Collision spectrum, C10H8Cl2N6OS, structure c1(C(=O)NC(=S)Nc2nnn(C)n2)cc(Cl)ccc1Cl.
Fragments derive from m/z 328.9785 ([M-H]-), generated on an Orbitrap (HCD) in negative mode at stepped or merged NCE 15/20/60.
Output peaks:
strong (>30%): 41.998 95.036
medium (5-30%): 57.975 66.009 67.030 187.966 212.962 264.995
